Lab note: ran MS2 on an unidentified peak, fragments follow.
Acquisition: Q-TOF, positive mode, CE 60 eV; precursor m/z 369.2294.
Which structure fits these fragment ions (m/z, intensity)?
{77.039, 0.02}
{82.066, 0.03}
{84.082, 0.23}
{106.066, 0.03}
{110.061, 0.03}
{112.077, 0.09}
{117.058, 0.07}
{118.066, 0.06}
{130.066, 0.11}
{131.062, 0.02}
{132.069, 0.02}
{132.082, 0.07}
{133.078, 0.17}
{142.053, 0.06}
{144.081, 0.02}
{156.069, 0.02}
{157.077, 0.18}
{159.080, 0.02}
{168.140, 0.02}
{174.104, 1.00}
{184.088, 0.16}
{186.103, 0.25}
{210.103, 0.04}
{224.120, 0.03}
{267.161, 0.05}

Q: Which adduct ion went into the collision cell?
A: [M+H]+
Q: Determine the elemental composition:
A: C21H28N4O2
Q: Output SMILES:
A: Cc1cc(NC(=O)C2CCCN(C(=O)C(C)(C)C)C2)nn1-c1ccccc1
